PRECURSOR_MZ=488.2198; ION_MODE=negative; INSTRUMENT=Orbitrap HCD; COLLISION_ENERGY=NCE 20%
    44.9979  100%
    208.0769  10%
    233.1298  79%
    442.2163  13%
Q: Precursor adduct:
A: [M+HCOO]-
Q: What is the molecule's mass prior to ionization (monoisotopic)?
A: 443.2209
Q: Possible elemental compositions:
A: C17H38N3O6PS (-0.7 ppm), C27H29N3O3 (+1.6 ppm), C19H39ClFN3OS2 (+2.0 ppm), C15H33N5O10 (-2.6 ppm); 60 CHNOPSFCl formulas within 5 ppm
Q: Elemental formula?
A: C27H29N3O3
Q: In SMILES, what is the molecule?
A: CCOc1ccc(N2CC(CNC(=O)NC(c3ccccc3)c3ccccc3)CC2=O)cc1
